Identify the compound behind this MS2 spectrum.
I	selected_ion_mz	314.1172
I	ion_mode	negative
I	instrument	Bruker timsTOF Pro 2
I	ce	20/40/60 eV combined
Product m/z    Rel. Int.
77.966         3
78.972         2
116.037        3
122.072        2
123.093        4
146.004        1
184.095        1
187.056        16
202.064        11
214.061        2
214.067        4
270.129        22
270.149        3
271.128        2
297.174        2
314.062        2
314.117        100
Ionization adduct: [M-H]-
Neutral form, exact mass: 315.1253
Neutral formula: C13H21N3O4S
Functional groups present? carboxylic acid, sulfonamide, piperidine, imidazole
Which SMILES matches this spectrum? C(C)(C)Cn1cnc(S(=O)(=O)N2CCC(C(=O)O)CC2)c1
